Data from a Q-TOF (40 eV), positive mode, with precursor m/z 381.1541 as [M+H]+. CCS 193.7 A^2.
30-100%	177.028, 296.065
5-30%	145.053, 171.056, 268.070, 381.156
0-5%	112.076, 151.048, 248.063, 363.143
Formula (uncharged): C18H19F3N4O2
Structural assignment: O=C(Nc1cccc(C(=O)N2CCCCC2)c1)c1cnn(CC(F)(F)F)c1
